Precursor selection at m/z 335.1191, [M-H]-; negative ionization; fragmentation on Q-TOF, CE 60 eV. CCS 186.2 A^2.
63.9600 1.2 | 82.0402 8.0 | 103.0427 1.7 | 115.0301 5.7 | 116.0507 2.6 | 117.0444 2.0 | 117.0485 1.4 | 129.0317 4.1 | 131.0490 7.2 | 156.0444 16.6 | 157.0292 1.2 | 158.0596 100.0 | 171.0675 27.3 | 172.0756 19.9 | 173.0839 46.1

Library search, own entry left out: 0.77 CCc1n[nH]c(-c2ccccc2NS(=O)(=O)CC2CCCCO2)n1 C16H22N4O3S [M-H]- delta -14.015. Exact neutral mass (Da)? 336.1256. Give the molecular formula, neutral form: C15H20N4O3S. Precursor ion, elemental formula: C15H19N4O3S-. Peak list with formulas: 173.0839 C9H9N4-, 171.0675 C9H7N4-, 82.0402 C3H4N3-. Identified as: N-[3-(1-methyl-1H-1,2,4-triazol-3-yl)phenyl]-1-(oxan-2-yl)methanesulfonamide. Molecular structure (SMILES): Cn1cnc(-c2cccc(NS(=O)(=O)CC3CCCCO3)c2)n1.
